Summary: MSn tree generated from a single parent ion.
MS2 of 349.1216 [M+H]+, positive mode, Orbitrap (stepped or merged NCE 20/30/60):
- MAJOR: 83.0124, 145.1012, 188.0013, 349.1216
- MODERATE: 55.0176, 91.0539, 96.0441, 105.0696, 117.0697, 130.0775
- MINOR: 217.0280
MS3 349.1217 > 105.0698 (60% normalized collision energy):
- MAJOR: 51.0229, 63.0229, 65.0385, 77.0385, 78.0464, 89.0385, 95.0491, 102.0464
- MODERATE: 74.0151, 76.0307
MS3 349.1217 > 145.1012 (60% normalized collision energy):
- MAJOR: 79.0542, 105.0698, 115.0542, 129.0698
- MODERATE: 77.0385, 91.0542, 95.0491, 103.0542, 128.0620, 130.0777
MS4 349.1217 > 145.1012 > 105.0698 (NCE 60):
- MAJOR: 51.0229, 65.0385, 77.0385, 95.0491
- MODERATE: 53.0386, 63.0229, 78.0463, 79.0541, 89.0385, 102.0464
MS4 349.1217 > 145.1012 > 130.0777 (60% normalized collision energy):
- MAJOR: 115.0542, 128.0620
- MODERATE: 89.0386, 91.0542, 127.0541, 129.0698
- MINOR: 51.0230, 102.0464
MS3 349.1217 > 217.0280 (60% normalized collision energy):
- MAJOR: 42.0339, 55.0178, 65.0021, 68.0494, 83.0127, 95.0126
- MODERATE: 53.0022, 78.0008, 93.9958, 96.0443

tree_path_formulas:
C17H21N2O4S+ -(C9H12N2O4S)-> C8H9+
C17H21N2O4S+ -(C6H8N2O4S)-> C11H13+ -(C3H4)-> C8H9+
C17H21N2O4S+ -(C6H8N2O4S)-> C11H13+ -(CH3)-> C10H10+
C17H21N2O4S+ -(C10H12)-> C7H9N2O4S+
formula	C17H20N2O4S
smiles	CNS(=O)(=O)c1cc(C(=O)N2CCC(c3ccccc3C)C2)co1
